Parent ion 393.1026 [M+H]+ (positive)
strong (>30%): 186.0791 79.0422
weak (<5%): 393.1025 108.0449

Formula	C20H16N4O3S
Fragments	186.0791 C11H10N2O+, 79.0422 C5H5N+
Smiles	O=S(=O)(Nc1ccc(Oc2ccncc2)cc1)c1cnn(-c2ccccc2)c1
Instrument	Bruker timsTOF Pro 2
Collision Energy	40 eV
Ccs	199.5
